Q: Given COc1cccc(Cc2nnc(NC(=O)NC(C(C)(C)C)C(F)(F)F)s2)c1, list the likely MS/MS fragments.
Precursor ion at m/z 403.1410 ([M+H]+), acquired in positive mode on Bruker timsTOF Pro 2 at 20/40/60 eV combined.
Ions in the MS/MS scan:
75.001 = 87 | 91.055 = 38 C7H7+ | 114.012 = 402 C3H4N3S+ | 116.008 = 23 | 121.065 = 273 | 139.992 = 25 C4H2N3OS+ | 147.068 = 37 | 165.024 = 27 | 222.070 = 1000 | 224.067 = 62 | 248.049 = 134 C11H10N3O2S+ | 403.143 = 942 C17H22F3N4O2S+
